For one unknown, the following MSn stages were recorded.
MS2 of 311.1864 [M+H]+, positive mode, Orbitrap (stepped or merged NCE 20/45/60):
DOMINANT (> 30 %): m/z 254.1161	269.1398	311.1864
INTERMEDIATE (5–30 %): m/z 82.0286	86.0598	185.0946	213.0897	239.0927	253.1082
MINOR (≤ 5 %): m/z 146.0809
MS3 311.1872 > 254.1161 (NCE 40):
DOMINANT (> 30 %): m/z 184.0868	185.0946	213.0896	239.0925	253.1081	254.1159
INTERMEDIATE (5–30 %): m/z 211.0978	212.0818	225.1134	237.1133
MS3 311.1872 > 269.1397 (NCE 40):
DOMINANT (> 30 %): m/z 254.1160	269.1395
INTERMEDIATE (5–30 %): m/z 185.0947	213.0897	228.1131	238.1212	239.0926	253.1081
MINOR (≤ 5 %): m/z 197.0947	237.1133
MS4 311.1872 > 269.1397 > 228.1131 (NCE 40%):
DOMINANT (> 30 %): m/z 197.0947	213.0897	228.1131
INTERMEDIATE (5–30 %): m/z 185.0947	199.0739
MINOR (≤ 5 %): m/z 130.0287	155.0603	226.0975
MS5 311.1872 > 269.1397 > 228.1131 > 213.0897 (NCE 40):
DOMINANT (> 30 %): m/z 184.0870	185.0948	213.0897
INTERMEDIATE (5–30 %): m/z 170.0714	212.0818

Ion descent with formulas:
C18H23N4O+ -(C4H9)-> C14H14N4O+
C18H23N4O+ -(C3H6)-> C15H17N4O+ -(C2H3N)-> C13H14N3O+ -(CH3)-> C12H11N3O+
What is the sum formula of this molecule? C18H22N4O. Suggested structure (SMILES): COc1ccccc1-c1c(C)nn2c(NC(C)C)cc(C)nc12.
